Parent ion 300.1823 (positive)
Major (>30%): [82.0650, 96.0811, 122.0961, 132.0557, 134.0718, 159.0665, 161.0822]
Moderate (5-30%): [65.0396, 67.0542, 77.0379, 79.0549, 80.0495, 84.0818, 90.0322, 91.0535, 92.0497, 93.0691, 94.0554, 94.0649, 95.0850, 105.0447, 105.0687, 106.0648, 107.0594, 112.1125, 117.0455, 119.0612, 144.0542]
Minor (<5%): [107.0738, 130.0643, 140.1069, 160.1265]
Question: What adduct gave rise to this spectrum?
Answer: [M+H]+
Question: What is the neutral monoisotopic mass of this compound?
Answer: 299.1746
Question: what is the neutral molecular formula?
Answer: C16H21N5O
Question: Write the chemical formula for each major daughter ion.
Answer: 161.0822 C8H9N4+; 159.0665 C8H7N4+; 122.0961 C8H12N+; 96.0811 C6H10N+; 82.0650 C5H8N+
Question: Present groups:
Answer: amide; secondary amine; benzene ring; piperidine
Question: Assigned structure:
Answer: O=C(CCC1CCNCC1)Nc1ccc(-c2ncn[nH]2)cc1
Question: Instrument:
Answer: Bruker timsTOF Pro 2
Question: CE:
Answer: 60 eV
Question: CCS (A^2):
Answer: 180.9
